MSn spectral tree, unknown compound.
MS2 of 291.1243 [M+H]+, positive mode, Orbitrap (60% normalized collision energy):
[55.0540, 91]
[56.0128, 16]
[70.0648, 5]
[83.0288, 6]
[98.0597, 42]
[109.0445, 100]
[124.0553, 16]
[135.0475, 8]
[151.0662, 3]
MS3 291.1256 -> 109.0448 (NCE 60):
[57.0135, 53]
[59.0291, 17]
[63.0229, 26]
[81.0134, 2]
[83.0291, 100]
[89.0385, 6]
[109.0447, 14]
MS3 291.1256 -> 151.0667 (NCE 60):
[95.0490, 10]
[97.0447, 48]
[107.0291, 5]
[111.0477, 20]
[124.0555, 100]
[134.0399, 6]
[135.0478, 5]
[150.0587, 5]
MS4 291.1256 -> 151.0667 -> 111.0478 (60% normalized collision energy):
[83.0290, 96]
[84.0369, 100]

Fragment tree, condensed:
C14H16FN4O2+ -(C7H10N4O2)-> C7H6F+
C14H16FN4O2+ -(C6H8N2O2)-> C8H8FN2+ -(C2H2N)-> C6H6FN+
Top-ranked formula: C14H15FN4O2
Best-matching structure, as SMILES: O=C(Nc1nc(Cc2ccc(F)cc2)no1)N1CCCC1
